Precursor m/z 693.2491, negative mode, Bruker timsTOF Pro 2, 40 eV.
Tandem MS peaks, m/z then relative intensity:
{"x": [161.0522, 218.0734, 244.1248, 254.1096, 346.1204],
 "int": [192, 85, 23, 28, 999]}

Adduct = [2M-H]-
Formula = C17H18FN3O4
Fragments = 346.1204 C17H17FN3O4-; 218.0734 C11H9FN3O-; 161.0522 C9H6FN2-
Rdbe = 10
Name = 2-{1-[1-(4-fluorophenyl)-1H-pyrazol-3-yl]-N-(oxan-4-yl)formamido}acetic acid
Smiles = O=C(O)CN(C(=O)c1ccn(-c2ccc(F)cc2)n1)C1CCOCC1
